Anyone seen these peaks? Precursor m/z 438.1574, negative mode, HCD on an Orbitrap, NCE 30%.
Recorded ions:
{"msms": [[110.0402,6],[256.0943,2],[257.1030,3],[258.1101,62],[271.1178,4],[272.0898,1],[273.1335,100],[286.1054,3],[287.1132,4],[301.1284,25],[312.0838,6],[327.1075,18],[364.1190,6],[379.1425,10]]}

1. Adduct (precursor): [M-H]-
2. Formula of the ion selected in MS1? C22H21FN5O4-
3. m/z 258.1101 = C13H14N4O2-
4. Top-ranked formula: C22H22FN5O4
5. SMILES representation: COc1cc2c(cc1OC)n(CC(=O)Nc1ccc(F)cc1)c(=O)n1nc(CCC)nc21
